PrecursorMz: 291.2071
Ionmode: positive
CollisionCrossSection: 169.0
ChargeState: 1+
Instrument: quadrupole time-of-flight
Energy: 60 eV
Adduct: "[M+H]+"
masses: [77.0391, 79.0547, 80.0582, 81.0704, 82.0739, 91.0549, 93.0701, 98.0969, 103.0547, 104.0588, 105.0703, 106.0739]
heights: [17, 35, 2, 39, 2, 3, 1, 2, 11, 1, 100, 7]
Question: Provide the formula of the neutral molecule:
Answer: C17H26N2O2
Question: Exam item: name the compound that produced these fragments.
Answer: 3-[(3-hydroxycyclopentyl)methyl]-1-[2-(3-methylphenyl)propyl]urea
Question: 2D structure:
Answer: C(=O)(NCC1CCC(O)C1)NCC(C)c1cccc(C)c1
